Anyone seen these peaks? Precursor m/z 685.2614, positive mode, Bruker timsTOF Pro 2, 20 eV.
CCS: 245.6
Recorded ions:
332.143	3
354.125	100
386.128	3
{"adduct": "[2M+Na]+", "neutral_mass": "331.1354", "formula": "C17H21N3O2S"}
